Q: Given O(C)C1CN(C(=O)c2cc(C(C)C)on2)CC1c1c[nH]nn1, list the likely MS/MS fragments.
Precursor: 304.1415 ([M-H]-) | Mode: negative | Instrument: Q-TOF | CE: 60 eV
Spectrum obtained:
strong (>30%): 110.0617 [C6H8NO-]
medium (5-30%): 107.0500 108.0567 [C5H6N3-] 135.0661 [C6H7N4-] 167.0971
weak (<5%): 104.0381 [C6H4N2-] 107.0568 91.0286 [C5H3N2-]
CCS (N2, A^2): 172.7
